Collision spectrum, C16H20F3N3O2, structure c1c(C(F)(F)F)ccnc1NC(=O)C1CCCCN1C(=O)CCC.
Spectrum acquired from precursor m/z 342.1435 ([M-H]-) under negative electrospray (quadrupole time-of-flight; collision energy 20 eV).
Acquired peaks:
- 161.033: 13 <C6H4F3N2->
- 272.102: 100 <C12H13F3N3O->
- 342.143: 81 <C16H19F3N3O2->
